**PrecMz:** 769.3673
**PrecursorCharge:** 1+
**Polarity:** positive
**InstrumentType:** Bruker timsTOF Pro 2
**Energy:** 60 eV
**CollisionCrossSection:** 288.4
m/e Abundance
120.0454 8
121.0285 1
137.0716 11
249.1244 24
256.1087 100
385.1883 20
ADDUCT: [2M+H]+
NEUTRAL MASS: 384.1798
FORMULA: C20H24N4O4
FRAGMENTS: 256.1087 C14H14N3O2+, 249.1244 C13H17N2O3+, 137.0716 C7H9N2O+, 120.0454 C7H6NO+
SMILES: CCCc1cc(C(=O)Nc2ccc(C(=O)N3CCC(C(=O)O)CC3)cc2)[nH]n1
